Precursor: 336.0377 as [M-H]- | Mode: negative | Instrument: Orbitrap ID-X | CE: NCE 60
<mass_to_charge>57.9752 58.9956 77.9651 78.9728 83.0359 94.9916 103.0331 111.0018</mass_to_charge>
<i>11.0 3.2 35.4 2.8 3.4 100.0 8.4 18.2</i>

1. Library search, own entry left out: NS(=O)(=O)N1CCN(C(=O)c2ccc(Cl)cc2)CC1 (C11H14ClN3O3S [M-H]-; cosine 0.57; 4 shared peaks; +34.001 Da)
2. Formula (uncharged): C8H15N7O2S3
3. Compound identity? famotidine
4. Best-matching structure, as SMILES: NC(N)=Nc1nc(CSCCC(N)=NS(N)(=O)=O)cs1
